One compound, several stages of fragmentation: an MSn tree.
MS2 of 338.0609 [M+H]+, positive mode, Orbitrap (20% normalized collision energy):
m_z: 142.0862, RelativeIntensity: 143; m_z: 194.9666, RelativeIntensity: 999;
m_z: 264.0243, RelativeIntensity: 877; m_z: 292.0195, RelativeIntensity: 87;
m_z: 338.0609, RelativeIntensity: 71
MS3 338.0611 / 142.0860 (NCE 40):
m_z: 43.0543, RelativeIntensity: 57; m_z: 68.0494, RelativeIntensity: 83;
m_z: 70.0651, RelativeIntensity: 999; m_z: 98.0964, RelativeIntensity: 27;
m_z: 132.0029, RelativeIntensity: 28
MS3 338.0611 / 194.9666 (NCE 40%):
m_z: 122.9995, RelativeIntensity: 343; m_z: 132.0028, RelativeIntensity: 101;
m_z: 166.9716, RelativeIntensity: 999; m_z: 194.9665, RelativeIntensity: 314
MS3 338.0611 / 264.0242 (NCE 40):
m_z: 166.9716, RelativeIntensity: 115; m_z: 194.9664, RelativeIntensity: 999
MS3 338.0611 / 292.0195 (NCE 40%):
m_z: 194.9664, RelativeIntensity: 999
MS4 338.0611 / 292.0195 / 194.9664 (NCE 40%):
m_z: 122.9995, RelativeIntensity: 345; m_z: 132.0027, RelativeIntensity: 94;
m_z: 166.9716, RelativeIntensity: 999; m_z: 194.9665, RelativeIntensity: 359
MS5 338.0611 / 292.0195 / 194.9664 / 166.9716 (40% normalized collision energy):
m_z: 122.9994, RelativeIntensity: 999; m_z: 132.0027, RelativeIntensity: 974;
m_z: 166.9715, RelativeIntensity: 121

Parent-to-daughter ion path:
C16H17ClNO3S+, minus C9H5ClOS gives C7H12NO2+
C16H17ClNO3S+, minus C7H13NO2 gives C9H4ClOS+
C16H17ClNO3S+, minus C3H6O2 gives C13H11ClNOS+
C16H17ClNO3S+, minus C2H6O gives C14H11ClNO2S+, minus C5H7NO gives C9H4ClOS+, minus CO gives C8H4ClS+
Suggest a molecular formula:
C16H16ClNO3S
Structure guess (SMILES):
C1(C(=O)OCC)CCCN1C(=O)c1sc2ccccc2c1Cl
